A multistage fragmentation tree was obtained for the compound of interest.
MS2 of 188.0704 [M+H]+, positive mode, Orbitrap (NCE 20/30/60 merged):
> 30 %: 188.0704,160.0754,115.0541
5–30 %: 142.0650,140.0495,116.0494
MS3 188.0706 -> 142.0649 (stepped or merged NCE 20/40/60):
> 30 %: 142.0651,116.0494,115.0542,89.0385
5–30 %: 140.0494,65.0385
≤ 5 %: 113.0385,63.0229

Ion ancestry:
C11H10NO2+ -(CH2O2)-> C10H8N+
Which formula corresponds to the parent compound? C11H9NO2
Name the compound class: Quinolines and derivatives
Output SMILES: c1ccc2nc(C(=O)O)cc(C)c2c1
